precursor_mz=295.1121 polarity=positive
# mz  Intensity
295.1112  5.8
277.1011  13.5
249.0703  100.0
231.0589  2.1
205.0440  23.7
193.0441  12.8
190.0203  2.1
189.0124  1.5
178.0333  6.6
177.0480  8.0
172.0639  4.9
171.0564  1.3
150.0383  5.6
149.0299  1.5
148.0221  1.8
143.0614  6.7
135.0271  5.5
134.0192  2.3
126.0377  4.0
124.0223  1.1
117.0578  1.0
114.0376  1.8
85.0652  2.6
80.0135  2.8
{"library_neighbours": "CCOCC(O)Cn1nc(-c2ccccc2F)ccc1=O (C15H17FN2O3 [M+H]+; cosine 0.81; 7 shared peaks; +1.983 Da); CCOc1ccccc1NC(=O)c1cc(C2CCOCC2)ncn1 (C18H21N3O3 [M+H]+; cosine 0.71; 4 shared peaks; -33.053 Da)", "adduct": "[M+H]+", "candidate_formulas": "C14H18N2O3S (+3.4 ppm), C11H17ClF2N4O (-3.6 ppm), C9H18F4N2O2S (+7.9 ppm), C11H14N6O4 (-9.6 ppm); 38 CHNOPSFCl formulas within 10 ppm", "formula": "C14H18N2O3S", "rdbe": "7", "name": "2-(3-ethoxy-2-hydroxypropyl)-6-(5-methylthiophen-2-yl)-2,3-dihydropyridazin-3-one", "smiles": "CCOCC(O)Cn1nc(-c2ccc(C)s2)ccc1=O", "instrument": "Bruker timsTOF Pro 2", "collision_energy": "stepped 20/40/60 eV"}
